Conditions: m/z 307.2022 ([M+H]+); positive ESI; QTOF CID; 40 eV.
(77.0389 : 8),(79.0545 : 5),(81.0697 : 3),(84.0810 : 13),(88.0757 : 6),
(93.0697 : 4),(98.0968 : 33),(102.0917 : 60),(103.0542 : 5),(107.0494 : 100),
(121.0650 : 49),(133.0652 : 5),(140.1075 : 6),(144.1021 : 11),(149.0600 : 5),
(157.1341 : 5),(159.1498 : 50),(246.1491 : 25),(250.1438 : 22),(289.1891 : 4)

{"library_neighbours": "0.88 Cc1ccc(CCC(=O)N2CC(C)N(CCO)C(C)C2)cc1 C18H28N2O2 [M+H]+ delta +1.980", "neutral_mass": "306.1943", "candidate_formulas": "C17H26N2O3 (+1.9 ppm), C17H29ClF2 (+7.6 ppm), C14H30N2O3S (-9.1 ppm), C15H25F3N2O (+9.9 ppm); 15 CHNOPSFCl formulas within 10 ppm", "formula": "C17H26N2O3", "fragments": "159.1498 C8H19N2O+; 121.0650 C8H9O+; 107.0494 C7H7O+; 102.0917 C5H12NO+; 98.0968 C6H12N+", "groups": "amide, phenol, alcohol, tertiary amine, benzene ring, piperazine", "smiles": "CC1CN(C(=O)CCc2ccccc2O)CC(C)N1CCO"}
